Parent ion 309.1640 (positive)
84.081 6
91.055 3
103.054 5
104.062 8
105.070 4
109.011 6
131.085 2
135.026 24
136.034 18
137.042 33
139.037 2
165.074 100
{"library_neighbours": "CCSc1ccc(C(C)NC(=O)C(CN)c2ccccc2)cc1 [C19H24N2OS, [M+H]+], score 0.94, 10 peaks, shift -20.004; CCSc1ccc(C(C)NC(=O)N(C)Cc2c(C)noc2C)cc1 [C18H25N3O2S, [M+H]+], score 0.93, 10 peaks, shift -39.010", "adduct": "[M+H]+", "candidate_formulas": "C11H19F3N6O (-1.7 ppm), C14H29O3PS (-2.5 ppm), C16H24N2O2S (+2.8 ppm), C13H22F2N2O4 (+6.4 ppm); 26 CHNOPSFCl formulas within 10 ppm", "formula": "C16H24N2O2S", "fragments": "165.074 C10H13S+, 137.042 C8H9S+, 136.034 C8H8S+, 135.026 C8H7S+, 104.062 C8H8+", "smiles": "CCSc1ccc(C(C)NC(=O)N2CCCC(O)C2)cc1", "instrument": "Bruker timsTOF Pro 2", "collision_energy": "40 eV", "ccs": "177.4"}
